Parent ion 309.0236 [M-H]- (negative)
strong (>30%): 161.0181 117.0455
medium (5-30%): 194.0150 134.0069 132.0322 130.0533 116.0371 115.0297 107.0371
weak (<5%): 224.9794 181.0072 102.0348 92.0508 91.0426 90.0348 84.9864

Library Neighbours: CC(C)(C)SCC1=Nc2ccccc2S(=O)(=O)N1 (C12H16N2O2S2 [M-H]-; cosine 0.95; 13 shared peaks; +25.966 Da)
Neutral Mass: 310.0307
Formula: C10H10N6O2S2
Fragments: 161.0181 C8H5N2S-; 134.0069 C7H4NS-; 117.0455 C7H5N2-
Smiles: Cn1nnnc1SCC1=Nc2ccccc2S(=O)(=O)N1
Instrument: Bruker timsTOF Pro 2
Collision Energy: 60 eV
Ccs: 160.9
